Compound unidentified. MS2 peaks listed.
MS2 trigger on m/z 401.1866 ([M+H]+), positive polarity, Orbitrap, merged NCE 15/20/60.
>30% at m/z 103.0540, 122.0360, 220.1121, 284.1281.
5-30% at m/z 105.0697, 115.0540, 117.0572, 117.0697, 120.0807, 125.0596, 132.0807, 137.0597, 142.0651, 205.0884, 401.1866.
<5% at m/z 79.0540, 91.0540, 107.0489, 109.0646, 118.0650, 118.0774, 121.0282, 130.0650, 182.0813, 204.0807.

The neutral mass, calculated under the [M+H]+ assumption, is 401.1866 - 1.0073 = 400.1793 Da.
5 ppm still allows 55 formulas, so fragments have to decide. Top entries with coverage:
C22H25FN2O4 -1.3 ppm, 100%
C16H26FN6O3P +1.3 ppm, 99%
C25H24N2O3 +1.6 ppm, 100%
C15H22F2N8O3 +2.6 ppm, 99%
C15H25FN8O2S -3.0 ppm, 99%
Tied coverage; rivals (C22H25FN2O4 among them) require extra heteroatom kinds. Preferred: C25H24N2O3, +1.6 ppm, RDBE 15.
Here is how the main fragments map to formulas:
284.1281 C17H18NO3+, loss of C8H7N
220.1121 C16H14N+, loss of C9H11NO3
142.0651 C10H8N+, loss of C15H17NO3
132.0807 C9H10N+, loss of C16H15NO3
125.0596 C7H9O2+, loss of C18H16N2O
122.0360 C7H6O2+, loss of C18H19N2O
103.0540 C8H7+, loss of C17H18N2O3
The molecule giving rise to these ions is COc1ccccc1OCC(=O)NCC(c1ccccc1)c1c[nH]c2ccccc12 (C25H24N2O3).
